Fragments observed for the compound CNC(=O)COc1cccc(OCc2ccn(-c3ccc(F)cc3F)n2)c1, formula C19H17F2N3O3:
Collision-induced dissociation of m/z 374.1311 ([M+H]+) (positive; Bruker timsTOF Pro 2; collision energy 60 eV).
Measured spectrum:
1) 113.0202: 16% C6H3F2+
2) 120.0250: 10%
3) 126.0320: 18%
4) 139.0360: 8%
5) 140.0313: 63%
6) 146.0406: 31% C9H5FN+
7) 152.0319: 14%
8) 153.0391: 100%
9) 164.0343: 18% C8H6NO3+
10) 166.0469: 68%
11) 173.0514: 20% C10H6FN2+
12) 193.0576: 73% C10H7F2N2+
CCS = 176.4
